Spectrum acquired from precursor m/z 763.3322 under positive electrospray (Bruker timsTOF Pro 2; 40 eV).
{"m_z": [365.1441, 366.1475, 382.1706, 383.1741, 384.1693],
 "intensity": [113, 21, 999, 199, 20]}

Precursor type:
[2M+H]+
Exact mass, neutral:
381.1623
Formula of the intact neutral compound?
C20H23N5OS
What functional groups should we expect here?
amide; primary amine; benzene ring; piperidine; pyrazole; thiazole
Which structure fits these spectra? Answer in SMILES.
N1(C(=O)c2csc(-c3cnn(-c4ccccc4)c3)n2)CCCC(C(C)N)C1
